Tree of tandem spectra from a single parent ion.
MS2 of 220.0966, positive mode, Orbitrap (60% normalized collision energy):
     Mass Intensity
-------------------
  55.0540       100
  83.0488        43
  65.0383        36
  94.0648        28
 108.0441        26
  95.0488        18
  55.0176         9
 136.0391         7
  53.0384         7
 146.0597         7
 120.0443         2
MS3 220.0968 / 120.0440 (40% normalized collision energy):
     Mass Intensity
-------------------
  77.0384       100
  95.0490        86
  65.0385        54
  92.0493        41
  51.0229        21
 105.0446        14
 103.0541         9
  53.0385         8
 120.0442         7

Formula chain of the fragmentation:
C12H14NO3+, minus C5H8O2 gives C7H6NO+
{"adduct": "[M+H]+", "formula": "C12H13NO3", "smiles": "CC1CC1C(=O)Nc1ccc(C(=O)O)cc1"}
